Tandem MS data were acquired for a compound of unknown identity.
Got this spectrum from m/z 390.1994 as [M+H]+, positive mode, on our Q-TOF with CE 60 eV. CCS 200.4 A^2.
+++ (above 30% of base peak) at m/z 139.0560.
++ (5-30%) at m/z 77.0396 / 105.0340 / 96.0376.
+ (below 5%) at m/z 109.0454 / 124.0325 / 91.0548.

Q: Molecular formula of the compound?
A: C21H25F2N3O2
Q: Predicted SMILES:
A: COc1ccc(CNCCC(=O)N2CCN(c3ccc(F)cc3)CC2)cc1F
Q: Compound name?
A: 3-{[(3-fluoro-4-methoxyphenyl)methyl]amino}-1-[4-(4-fluorophenyl)piperazin-1-yl]propan-1-one
